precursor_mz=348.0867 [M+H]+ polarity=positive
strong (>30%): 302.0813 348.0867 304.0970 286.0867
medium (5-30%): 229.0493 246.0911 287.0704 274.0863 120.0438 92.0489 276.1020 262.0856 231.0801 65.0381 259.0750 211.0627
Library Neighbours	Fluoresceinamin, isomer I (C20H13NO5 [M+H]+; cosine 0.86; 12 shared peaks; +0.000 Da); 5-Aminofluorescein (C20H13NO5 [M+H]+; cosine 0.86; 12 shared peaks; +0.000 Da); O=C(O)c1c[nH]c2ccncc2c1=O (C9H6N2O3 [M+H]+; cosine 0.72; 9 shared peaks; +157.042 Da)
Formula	C20H13NO5
Neutral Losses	CO2 (carbon dioxide) to 304.0970, CH2O2 (formic acid (or H2O + CO)) to 302.0813
Class	Benzopyrans / 1-benzopyrans
Smiles	Nc1ccc2c(c1)C1(OC2=O)c2ccc(O)cc2Oc2cc(O)ccc21
Name	6-Aminofluorescein
Instrument	Orbitrap ID-X
Collision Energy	NCE 60
